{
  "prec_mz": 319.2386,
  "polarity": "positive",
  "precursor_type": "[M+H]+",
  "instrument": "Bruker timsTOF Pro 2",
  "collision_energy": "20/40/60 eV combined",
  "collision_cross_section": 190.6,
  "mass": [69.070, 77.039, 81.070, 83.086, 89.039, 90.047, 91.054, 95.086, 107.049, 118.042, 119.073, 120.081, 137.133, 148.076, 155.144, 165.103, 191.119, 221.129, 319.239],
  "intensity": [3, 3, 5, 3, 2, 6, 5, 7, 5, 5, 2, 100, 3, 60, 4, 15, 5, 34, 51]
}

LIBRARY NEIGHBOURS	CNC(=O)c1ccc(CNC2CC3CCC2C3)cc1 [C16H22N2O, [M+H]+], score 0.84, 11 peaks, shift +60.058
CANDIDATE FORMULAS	C19H30N2O2 (+1.9 ppm), C18H35ClO2 (-3.9 ppm), C17H29F3N2 (+9.6 ppm); 10 CHNOPSFCl formulas within 10 ppm
FORMULA	C19H30N2O2
GROUPS	amide, secondary amine, benzene ring
SMILES	CCC(CC)C1CC(NCc2ccc(C(=O)NC)cc2)CCO1
NAME	N-methyl-4-({[2-(pentan-3-yl)oxan-4-yl]amino}methyl)benzamide
